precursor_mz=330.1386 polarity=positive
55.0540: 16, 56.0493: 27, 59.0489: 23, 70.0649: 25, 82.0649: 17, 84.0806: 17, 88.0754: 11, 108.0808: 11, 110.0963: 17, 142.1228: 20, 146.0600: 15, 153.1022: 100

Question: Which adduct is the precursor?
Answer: [M+H]+
Question: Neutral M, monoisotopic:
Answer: 329.1306
Question: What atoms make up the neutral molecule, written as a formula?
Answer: C15H21ClFN3O2
Question: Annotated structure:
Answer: COCCN1CCC(CNC(=O)Nc2ccc(F)c(Cl)c2)C1
Question: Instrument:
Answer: Orbitrap ID-X
Question: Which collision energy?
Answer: 60% (normalized)
